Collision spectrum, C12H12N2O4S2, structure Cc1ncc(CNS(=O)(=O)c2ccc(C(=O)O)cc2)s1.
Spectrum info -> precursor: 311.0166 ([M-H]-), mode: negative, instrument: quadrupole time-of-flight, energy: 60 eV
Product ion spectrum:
63.9622 4
76.0320 6
77.9653 6
78.9733 30
79.9813 21
92.0508 100
93.0344 11
98.0071 13
139.9936 5
156.0125 18
